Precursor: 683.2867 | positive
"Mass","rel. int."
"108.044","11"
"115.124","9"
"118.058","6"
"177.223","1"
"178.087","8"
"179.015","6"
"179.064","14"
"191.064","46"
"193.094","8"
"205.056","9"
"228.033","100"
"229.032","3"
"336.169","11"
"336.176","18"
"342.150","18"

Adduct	[2M+H]+
Formula	C15H23N3O4S
Precursor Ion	C30H47N6O8S2+
Fragments	228.033 C9H10NO4S+, 178.087 C10H12NO2+, 115.124 C6H15N2+, 108.044 C6H6NO+
Smiles	CNS(=O)(=O)c1cc(C(=O)N2CCN(C)CC2C)ccc1OC
Instrument	Bruker timsTOF Pro 2
Collision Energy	60 eV
Ccs	256.1
